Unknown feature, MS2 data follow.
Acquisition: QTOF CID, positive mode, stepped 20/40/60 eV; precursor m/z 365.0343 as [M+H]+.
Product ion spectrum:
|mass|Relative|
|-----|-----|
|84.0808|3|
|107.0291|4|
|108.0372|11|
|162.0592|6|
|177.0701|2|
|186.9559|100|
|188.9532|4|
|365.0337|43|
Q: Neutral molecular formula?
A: C13H18BrFN2O2S
Q: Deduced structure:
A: CS(=O)(=O)N1CCC(NCc2ccc(F)c(Br)c2)CC1
